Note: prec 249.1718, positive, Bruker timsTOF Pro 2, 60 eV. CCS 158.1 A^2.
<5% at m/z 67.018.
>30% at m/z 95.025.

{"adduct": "[M+H]+", "neutral_mass": "248.1637", "candidate_formulas": "C13H20N4O (+3.3 ppm), C11H25N2O2P (-3.4 ppm), C12H25ClN2O (-4.1 ppm), C13H28S2 (+5.2 ppm), C12H24O5 (+8.7 ppm); 6 CHNOPSFCl formulas within 10 ppm", "formula": "C13H20N4O", "precursor_ion": "C13H21N4O+", "smiles": "CCC(CC)n1ccc(C(=O)N(C)CCC#N)n1"}
